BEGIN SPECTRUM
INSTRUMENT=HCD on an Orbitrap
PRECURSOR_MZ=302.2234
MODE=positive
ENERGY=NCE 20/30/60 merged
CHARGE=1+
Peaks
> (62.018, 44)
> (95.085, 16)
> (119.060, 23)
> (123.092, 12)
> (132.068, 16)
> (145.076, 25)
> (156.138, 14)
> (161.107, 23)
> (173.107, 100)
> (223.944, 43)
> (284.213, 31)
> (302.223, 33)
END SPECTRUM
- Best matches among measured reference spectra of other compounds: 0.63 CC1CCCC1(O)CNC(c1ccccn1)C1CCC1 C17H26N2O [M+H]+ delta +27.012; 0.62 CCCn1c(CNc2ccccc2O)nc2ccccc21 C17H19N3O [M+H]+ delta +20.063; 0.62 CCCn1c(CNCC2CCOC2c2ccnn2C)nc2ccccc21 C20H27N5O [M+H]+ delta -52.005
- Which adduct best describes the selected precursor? [M+H]+
- what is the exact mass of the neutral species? 301.2154
- Which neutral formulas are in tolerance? C15H28FN3O2 (-1.4 ppm), C18H27N3O (+2.4 ppm), C16H32NO2P (-3.1 ppm); 5 CHNOPSFCl formulas within 5 ppm
- MolecularFormula: C18H27N3O
- Annotate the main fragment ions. 284.213 C18H26N3+; 173.107 C11H13N2+; 161.107 C10H13N2+; 145.076 C9H9N2+; 119.060 C7H7N2+
- What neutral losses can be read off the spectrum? H2O (water) to 284.213
- Structural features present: alcohol, secondary amine, benzene ring, imidazole
- Assigned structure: CCCn1c(CNCC2(O)CCCCC2)nc2ccccc21
